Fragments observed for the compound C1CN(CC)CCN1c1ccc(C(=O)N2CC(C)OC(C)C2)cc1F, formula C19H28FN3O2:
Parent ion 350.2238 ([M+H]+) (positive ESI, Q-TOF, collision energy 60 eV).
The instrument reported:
strong (>30%): 279.151 164.052 137.064
medium (5-30%): 265.135 263.120 205.078 193.078 177.084 150.036 144.045 138.072 137.041 136.056 135.049 116.050 109.045
Ion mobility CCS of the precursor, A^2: 199.0
